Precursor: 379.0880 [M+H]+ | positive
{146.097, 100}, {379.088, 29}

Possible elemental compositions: C18H19ClN2O3S (+0.6 ppm), C15H17ClF2N2O5 (+3.5 ppm), C19H14N4O3S (+5.5 ppm), C11H13F3N8O2S (-7.2 ppm), C11H19ClF3N4O3P (-7.4 ppm); 166 CHNOPSFCl formulas within 10 ppm. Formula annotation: C18H19ClN2O3S. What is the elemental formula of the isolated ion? C18H20ClN2O3S+. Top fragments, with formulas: 146.097 C10H12N+. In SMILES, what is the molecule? CC1Cc2ccccc2N1CC(=O)Nc1cc(S(C)(=O)=O)ccc1Cl. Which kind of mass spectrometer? Bruker timsTOF Pro 2. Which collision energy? 20 eV. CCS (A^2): 189.7.
